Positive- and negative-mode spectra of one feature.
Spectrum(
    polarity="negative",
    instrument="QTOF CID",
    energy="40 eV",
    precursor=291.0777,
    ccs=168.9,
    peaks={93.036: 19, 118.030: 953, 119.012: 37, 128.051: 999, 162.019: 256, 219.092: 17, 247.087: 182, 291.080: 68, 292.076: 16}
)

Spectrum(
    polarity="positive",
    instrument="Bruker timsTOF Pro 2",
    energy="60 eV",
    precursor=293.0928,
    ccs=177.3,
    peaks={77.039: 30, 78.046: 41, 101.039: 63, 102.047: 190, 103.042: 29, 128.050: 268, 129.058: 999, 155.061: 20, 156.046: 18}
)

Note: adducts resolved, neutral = 292.0850 from 291.0777 as [M-H]-; 292.0855 from 293.0928 as [M+H]+.
Formula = C17H12N2O3
Fragments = from the [M+H]+ precursor, 129.058 C9H7N+; 128.050 C9H6N+; 78.046 C6H6+; 77.039 C6H5+
Smiles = O=C(O)c1ccc(NC(=O)c2ccc3ncccc3c2)cc1
